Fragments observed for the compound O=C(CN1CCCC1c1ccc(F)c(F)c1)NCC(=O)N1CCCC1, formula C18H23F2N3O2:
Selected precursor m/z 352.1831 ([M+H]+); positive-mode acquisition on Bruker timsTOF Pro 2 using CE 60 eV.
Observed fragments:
m/z           norm. int.
---------------------------
68.0500       4
72.0814       4
127.0357      100
139.0357      3
146.0531      4
147.0607      16
151.0358      2
152.0434      10
165.0514      6
167.0671      48
196.0941      4
Collision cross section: 181.8
